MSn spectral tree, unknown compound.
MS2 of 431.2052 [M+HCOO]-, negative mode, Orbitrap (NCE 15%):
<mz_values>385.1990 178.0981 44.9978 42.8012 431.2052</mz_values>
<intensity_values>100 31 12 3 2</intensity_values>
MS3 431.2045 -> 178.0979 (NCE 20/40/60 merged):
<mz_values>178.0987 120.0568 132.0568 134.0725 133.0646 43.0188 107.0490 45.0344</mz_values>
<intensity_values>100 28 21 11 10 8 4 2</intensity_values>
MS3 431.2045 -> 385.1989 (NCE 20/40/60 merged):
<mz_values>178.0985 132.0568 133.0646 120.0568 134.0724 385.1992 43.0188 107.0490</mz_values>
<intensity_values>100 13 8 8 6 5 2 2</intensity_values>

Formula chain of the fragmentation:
C20H27N6O5- -(C11H15N3O4)-> C9H12N3O-
C20H27N6O5- -(CH2O2)-> C19H25N6O3-
Formula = C19H26N6O3
Smiles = c1nn(C)cc1C1OCCCC1NC(=O)Nc1ccc(N2CCOCC2)nc1
